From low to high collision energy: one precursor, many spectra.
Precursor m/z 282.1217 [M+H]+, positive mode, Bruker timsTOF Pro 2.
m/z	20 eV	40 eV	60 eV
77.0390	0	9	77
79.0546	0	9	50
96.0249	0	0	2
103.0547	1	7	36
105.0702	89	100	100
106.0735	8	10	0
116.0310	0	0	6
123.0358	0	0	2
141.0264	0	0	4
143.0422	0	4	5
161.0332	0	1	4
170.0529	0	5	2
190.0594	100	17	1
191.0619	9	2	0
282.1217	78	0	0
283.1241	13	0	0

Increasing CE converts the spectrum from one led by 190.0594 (C7H7F3N3+) to one led by 105.0702 (C8H9+).
Fragmentation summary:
190.0594 C7H7F3N3+, 105.0702 C8H9+, 103.0547 C8H7+, 79.0546 C6H7+, 77.0390 C6H5+
Formula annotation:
C14H14F3N3
Structure, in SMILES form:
Cc1cc(C(F)(F)F)nc(NCc2ccccc2C)n1
